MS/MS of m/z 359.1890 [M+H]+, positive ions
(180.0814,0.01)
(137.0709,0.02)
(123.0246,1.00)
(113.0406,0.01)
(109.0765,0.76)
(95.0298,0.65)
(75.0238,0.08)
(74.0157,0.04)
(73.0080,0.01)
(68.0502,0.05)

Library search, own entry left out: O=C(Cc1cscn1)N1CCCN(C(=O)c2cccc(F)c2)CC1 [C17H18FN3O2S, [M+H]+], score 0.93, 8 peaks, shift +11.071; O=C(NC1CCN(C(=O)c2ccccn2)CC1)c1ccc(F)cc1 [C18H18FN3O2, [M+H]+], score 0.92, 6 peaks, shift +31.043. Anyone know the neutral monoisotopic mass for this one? 358.1805. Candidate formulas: C19H23FN4O2 (+3.4 ppm), C14H29F2N2O4P (-4.4 ppm), C14H24ClFN8 (+5.8 ppm), C18H31ClN2OS (-7.9 ppm); 58 CHNOPSFCl formulas within 10 ppm. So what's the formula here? C19H23FN4O2. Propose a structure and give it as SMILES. Cc1n[nH]c(C)c1CC(=O)N1CCCN(C(=O)c2ccc(F)cc2)CC1. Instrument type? Bruker timsTOF Pro 2. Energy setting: 60 eV. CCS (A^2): 185.3.
